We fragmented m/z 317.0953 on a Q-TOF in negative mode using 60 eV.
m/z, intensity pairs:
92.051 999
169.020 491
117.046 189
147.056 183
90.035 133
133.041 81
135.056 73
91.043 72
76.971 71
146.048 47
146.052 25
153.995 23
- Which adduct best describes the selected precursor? [M-H]-
- What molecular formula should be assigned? C16H18N2O3S
- Please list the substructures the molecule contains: amide; aniline nitrogen; sulfonamide; benzene ring
- Structure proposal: CS(=O)(=O)Nc1ccc(C(=O)NCCc2ccccc2)cc1
- Best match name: 4-methanesulfonamido-N-(2-phenylethyl)benzamide
